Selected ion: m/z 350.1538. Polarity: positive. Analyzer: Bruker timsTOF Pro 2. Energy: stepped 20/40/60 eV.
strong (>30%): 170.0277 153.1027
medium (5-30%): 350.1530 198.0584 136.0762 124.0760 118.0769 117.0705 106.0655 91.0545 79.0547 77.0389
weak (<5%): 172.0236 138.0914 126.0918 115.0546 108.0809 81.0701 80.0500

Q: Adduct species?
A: [M+H]+
Q: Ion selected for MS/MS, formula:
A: C17H24N3O3S+
Q: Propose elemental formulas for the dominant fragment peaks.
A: 170.0277 C7H8NO2S+; 153.1027 C8H13N2O+; 79.0547 C6H7+
Q: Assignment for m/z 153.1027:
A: C8H13N2O+
Q: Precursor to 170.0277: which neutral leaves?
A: C10H16N2O
Q: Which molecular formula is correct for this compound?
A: C17H23N3O3S
Q: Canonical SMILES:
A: CCC(NCc1noc2c1CCCC2)c1cccc(S(N)(=O)=O)c1
